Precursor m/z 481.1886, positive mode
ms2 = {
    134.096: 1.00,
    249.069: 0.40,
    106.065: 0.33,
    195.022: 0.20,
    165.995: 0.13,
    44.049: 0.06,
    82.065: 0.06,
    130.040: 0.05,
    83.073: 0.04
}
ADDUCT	[M+H]+
NEUTRAL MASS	480.1831
FORMULA	C25H28N4O4S
PRECURSOR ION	C25H29N4O4S+
FRAGMENTS	249.069 C12H13N2O2S+; 195.022 C8H7N2O2S+; 165.995 C7H4NO2S+; 134.096 C9H12N+; 106.065 C7H8N+; 83.073 C5H9N+; 82.065 C5H8N+; 44.049 C2H6N+
RDBE	14
SMILES	c1cccc2c1CCCN2C(=O)C(C)NC(=O)C1CCN(S(=O)(=O)c2ccc(C#N)cc2)CC1
NAME	1-(4-CYANOBENZENESULFONYL)-N-[1-OXO-1-(1,2,3,4-TETRAHYDROQUINOLIN-1-YL)PROPAN-2-YL]PIPERIDINE-4-CARBOXAMIDE
INSTRUMENT	Orbitrap ID-X
COLLISION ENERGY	NCE 60
